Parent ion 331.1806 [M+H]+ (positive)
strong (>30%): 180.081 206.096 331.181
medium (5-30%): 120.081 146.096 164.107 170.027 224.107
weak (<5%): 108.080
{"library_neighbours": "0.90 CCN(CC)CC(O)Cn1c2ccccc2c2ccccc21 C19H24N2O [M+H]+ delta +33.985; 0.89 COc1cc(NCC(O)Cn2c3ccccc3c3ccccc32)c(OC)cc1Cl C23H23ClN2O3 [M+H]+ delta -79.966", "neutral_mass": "330.1732", "candidate_formulas": "C22H22N2O (+0.3 ppm), C9H21F3N8O2 (-1.9 ppm), C13H28ClFN2O4 (+3.5 ppm), C9H27ClN8OS (+4.9 ppm); 17 CHNOPSFCl formulas within 5 ppm", "formula": "C22H22N2O", "fragments": "224.107 C15H14NO+; 206.096 C15H12N+; 180.081 C13H10N+", "smiles": "c1ccc2c3ccccc3n(CC(O)CNc3ccc(C)cc3)c2c1", "instrument": "Orbitrap ID-X", "collision_energy": "NCE 20%"}
